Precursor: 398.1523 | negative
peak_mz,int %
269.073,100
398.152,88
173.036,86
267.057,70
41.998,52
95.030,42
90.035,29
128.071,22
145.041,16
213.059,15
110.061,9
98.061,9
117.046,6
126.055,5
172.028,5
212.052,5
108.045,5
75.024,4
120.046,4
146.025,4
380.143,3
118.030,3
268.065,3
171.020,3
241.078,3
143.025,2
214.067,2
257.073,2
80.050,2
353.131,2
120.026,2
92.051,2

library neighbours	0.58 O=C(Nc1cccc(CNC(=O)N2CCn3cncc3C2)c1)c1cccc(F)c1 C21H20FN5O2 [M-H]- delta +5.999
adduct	[M-H]-
formula	C21H22FN3O4
diagnostic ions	41.998 = cyanate
smiles	NC(=O)C1(CNC(=O)c2cccc(NC(=O)c3ccc(F)cc3)c2)CCOCC1
instrument	Orbitrap ID-X, MSn scans merged into one pseudo-MS2
collision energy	stepped or merged NCE 20/40/45/60
